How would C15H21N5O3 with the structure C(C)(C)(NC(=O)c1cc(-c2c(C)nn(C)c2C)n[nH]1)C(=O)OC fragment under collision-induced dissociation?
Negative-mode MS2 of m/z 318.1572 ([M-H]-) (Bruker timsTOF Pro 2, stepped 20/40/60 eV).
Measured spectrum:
# high, above 30% of base peak
258.1367 [C13H16N5O-],286.1314 [C14H16N5O2-],318.1581 [C15H20N5O3-]
# mid, 5-30%
175.0996 [C9H11N4-],200.0944 [C10H10N5-],201.1143,217.1096,242.1422 [C13H16N5-],268.1212 [C14H14N5O-],271.1074
# low, below 5%
134.0727 [C7H8N3-],160.0753
